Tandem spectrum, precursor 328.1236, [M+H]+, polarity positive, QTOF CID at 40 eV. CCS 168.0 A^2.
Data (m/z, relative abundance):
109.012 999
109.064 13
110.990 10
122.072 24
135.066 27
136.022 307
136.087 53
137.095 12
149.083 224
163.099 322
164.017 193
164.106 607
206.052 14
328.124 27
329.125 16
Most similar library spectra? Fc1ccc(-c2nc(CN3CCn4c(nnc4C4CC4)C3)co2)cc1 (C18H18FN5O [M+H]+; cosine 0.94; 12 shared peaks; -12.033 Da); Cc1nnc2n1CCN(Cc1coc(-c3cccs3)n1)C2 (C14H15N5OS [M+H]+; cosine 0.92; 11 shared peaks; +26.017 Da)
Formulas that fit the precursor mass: C13H15F6N3 (-2.1 ppm), C16H17N5OS (+2.9 ppm), C12H17N5O6 (-4.8 ppm), C11H23FN3O3PS (-5.7 ppm), C8H16ClF2N9O (+8.8 ppm); 50 CHNOPSFCl formulas within 10 ppm
Composition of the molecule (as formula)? C16H17N5OS
Write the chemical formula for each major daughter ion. 163.099 C8H11N4+; 149.083 C7H9N4+; 136.022 C7H6NS+
Enter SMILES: c1csc(-c2nc(CN3CCn4c(nnc4C4CC4)C3)co2)c1
Name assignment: 4-({3-cyclopropyl-5H,6H,7H,8H-[1,2,4]triazolo[4,3-a]pyrazin-7-yl}methyl)-2-(thiophen-2-yl)-1,3-oxazole
